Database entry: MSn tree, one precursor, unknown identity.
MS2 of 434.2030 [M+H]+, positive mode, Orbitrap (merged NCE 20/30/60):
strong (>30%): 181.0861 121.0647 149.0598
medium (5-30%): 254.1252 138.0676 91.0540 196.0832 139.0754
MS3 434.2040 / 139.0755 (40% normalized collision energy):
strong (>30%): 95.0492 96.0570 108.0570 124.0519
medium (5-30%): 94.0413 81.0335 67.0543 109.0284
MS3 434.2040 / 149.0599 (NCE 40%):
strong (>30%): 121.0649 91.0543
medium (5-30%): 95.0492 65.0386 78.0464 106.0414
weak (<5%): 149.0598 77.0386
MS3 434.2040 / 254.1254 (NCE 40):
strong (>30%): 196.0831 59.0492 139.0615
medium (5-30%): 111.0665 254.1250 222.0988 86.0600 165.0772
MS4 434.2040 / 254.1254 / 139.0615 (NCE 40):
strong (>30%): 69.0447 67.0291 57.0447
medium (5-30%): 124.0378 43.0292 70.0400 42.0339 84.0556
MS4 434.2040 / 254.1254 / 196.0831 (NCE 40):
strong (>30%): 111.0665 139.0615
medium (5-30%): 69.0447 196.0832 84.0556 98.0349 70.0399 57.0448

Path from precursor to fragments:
C20H28N5O6+, minus C12H17N5O4 gives C8H11O2+
C20H28N5O6+, minus C11H19N5O4 gives C9H9O2+
C20H28N5O6+, minus C10H12O3 gives C10H16N5O3+, minus C3H6O gives C7H10N5O2+
Question: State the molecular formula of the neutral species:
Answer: C20H27N5O6
Question: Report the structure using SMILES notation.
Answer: COCCn1c(NC(CO)c2ccc(OC)c(OC)c2)nc2c1c(=O)n(C)c(=O)n2C
Question: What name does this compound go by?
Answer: Sdz mks 492
